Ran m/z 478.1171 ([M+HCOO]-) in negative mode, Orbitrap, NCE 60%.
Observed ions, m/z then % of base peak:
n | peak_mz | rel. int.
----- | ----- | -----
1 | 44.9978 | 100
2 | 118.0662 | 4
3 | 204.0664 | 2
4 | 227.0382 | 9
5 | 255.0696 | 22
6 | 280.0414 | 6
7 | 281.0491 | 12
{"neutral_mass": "433.1193", "formula": "C24H20ClN3O3", "precursor_ion": "C25H21ClN3O5-", "smiles": "O=C(CCc1c(-c2ccc(Cl)cc2)nc2ccccn12)NCc1ccc2c(c1)OCO2", "name": "N-[(2H-1,3-BENZODIOXOL-5-YL)METHYL]-3-[2-(4-CHLOROPHENYL)IMIDAZO[1,2-A]PYRIDIN-3-YL]PROPANAMIDE"}
